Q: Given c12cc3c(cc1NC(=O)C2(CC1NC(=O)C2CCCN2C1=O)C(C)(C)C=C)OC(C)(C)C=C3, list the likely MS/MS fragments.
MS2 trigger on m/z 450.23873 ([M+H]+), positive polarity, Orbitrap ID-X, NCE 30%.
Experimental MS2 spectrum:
<peaks>
382.17694 ... 4.8
381.16919 ... 26.3
364.16507 ... 3.3
310.10815 ... 5.8
228.10251 ... 3.4
215.09483 ... 6.3
154.07388 ... 100.0
</peaks>
